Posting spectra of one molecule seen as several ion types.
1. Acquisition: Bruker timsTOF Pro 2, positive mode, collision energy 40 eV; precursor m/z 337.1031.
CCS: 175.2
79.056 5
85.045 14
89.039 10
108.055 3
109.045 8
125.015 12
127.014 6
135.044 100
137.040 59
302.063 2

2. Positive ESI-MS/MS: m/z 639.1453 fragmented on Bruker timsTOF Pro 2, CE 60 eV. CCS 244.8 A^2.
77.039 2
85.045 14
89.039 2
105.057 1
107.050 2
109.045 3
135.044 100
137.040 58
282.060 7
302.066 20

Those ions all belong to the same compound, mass 319.0693 from 337.1031 as [M+NH4]+, 319.0690 from 639.1453 as [2M+H]+.
formula: C13H15F2NO4S
fragments: from the [2M+H]+ precursor, 135.044 C8H7O2+, 85.045 C5H6F+
smiles: C1(CS(=O)(=O)NCc2cccc(C(=O)O)c2)CC(F)(F)C1
